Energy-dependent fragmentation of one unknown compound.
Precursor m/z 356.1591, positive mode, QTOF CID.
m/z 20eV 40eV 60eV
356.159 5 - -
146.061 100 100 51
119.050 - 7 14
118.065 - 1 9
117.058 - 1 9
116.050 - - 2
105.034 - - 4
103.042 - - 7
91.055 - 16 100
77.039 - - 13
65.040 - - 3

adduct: [M+H]+
formula: C17H20F3N3O2
smiles: COc1ccc(CN2CC(NC(C)=O)CCC2C(F)(F)F)cc1C#N
name: N-{1-[(3-cyano-4-methoxyphenyl)methyl]-6-(trifluoromethyl)piperidin-3-yl}acetamide
